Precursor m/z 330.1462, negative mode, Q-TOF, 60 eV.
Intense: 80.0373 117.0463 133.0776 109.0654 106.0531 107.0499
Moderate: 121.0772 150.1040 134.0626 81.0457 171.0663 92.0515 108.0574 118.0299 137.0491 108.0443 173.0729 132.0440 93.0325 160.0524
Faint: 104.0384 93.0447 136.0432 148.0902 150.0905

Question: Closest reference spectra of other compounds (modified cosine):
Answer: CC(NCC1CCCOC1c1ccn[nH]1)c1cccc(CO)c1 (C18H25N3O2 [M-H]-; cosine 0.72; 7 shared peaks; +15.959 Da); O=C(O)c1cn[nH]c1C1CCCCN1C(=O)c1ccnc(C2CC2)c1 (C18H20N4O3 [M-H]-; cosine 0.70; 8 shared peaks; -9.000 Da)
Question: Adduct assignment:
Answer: [M-H]-
Question: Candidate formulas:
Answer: C17H21N3O4 (+0.8 ppm), C10H18F5N7 (-2.7 ppm), C9H22FN5O7 (+9.5 ppm); 44 CHNOPSFCl formulas within 10 ppm
Question: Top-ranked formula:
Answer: C17H21N3O4
Question: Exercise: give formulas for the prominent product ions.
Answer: 133.0776 C8H9N2-; 117.0463 C7H5N2-; 109.0654 C7H9O-
Question: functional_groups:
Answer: carboxylic acid, amide, piperidine, furan, pyrazole
Question: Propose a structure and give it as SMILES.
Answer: Cc1oc(C)c(C(=O)N2CCCCC2c2[nH]ncc2C(=O)O)c1C
